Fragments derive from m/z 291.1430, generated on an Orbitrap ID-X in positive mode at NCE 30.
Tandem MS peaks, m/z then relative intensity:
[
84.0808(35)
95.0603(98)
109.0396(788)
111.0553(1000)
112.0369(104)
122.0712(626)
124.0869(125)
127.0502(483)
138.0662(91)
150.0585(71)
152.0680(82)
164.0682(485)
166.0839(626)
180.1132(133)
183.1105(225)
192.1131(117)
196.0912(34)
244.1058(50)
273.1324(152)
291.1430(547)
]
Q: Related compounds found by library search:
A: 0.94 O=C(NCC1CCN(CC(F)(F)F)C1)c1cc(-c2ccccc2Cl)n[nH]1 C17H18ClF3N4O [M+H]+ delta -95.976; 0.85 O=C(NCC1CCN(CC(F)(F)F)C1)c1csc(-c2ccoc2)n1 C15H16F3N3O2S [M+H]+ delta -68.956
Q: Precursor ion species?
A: [M+H]+
Q: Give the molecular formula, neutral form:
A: C12H17F3N4O
Q: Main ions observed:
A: 273.1324 C12H16F3N4+; 183.1105 C7H14F3N2+; 180.1132 C9H14N3O+; 166.0839 C7H11F3N+; 164.0682 C7H9F3N+; 122.0712 C6H8N3+; 111.0553 C5H7N2O+; 109.0396 C5H5N2O+
Q: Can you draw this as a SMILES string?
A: Cc1cc(C(=O)NCC2CCN(CC(F)(F)F)C2)n[nH]1
